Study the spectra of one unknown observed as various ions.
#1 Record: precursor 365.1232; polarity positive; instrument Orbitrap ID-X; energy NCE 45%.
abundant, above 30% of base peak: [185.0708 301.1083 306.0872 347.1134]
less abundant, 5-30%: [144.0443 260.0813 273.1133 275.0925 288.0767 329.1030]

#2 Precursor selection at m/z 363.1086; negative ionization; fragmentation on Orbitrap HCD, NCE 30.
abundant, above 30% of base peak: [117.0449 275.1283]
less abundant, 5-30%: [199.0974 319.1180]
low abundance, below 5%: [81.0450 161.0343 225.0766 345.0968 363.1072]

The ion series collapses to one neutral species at 364.1159 from 365.1232 as [M+H]+; 364.1159 from 363.1086 as [M-H]-.
1. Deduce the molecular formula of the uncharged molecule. C19H16N4O4
2. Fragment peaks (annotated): from the [M-H]- precursor, 345.0968 C19H13N4O3-; 319.1180 C18H15N4O2-; 275.1283 C17H15N4-
3. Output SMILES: Cc1cc(Nc2ccccc2C(=O)O)nc(Nc2cccc(C(=O)O)c2)n1
